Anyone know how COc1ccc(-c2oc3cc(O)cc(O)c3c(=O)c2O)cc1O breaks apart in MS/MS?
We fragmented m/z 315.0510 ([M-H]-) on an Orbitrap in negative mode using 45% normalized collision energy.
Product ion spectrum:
#m/z	intensité	attribution
300.026	100	C15H8O7-
283.024	3	C15H7O6-
272.031	3	C14H8O6-
271.024	3	C14H7O6-
255.029	2	C14H7O5-
227.034	2
169.013	3
164.011	5	C8H4O4-
151.003	22	C7H3O4-
149.995	2
148.016	2	C8H4O3-
107.013	5	C6H3O2-
